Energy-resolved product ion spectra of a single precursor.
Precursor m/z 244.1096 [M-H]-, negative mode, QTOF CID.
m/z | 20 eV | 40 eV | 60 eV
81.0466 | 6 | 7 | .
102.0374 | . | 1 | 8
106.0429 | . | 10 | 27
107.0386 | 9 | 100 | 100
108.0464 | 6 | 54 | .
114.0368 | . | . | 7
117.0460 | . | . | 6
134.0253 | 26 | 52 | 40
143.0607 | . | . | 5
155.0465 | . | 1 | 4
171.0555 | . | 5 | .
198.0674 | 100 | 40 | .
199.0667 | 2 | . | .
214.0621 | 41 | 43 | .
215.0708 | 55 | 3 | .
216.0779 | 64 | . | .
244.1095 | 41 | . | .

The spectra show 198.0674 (C11H8N3O-) as the strongest signal at low energy, with 107.0386 (C6H5NO-) taking its place at high energy.
Can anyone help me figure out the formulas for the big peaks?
216.0779 C11H10N3O2-; 215.0708 C11H9N3O2-; 214.0621 C11H8N3O2-; 198.0674 C11H8N3O-; 134.0253 C7H4NO2-; 108.0464 C6H6NO-; 107.0386 C6H5NO-; 106.0429 C5H4N3-
Formula:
C13H15N3O2
Best-matching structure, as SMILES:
CCOc1ccccc1NC(=O)c1cc(C)n[nH]1
Which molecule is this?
N-(2-ethoxyphenyl)-3-methyl-1H-pyrazole-5-carboxamide
